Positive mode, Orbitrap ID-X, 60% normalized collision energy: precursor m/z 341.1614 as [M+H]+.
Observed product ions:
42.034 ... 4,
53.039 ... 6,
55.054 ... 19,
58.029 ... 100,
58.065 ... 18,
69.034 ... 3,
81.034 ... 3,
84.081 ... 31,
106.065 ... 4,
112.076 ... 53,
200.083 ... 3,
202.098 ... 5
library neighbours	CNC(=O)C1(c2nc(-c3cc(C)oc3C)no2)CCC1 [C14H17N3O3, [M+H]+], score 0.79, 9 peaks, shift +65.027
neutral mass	340.1535
formula	C18H20N4O3
fragments	202.098 C11H12N3O+; 112.076 C6H10NO+; 106.065 C7H8N+; 84.081 C5H10N+; 58.065 C3H8N+; 58.029 C2H4NO+; 55.054 C4H7+; 53.039 C4H5+
smiles	C1CC(=O)N(c2ccc(-c3noc(C4(C(=O)NC)CCC4)n3)cc2)C1
